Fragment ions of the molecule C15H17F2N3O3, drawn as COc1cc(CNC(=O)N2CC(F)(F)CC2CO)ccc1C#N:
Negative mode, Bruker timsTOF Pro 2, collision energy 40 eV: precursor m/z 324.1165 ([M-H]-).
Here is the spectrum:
[66.036,30%],[78.035,6%],[96.046,2%],[98.041,11%],[117.022,52%],[132.045,100%],[143.023,5%],[172.027,11%],[187.052,24%]
